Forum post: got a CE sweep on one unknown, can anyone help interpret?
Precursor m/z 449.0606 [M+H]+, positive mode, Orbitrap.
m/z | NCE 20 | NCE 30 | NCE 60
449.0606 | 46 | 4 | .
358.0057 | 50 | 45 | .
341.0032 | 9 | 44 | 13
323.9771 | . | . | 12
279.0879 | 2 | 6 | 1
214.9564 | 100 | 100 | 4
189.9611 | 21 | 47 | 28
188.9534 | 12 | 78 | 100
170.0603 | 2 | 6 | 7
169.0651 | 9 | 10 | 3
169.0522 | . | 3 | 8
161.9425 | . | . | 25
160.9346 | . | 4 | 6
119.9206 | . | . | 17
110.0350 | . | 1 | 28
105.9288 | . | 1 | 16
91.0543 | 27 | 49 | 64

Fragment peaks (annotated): 358.0057 C15H11BrN4O2+; 341.0032 C15H10BrN4O+; 323.9771 C15H7BrN3O+; 214.9564 C5H4BrN4O+; 189.9611 C4H5BrN3O+; 110.0350 C4H4N3O+; 91.0543 C7H7+. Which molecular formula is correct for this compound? C22H17BrN4O2. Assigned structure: O=c1[nH]ncc(NN=Cc2c(OCc3ccccc3)ccc3ccccc23)c1Br.
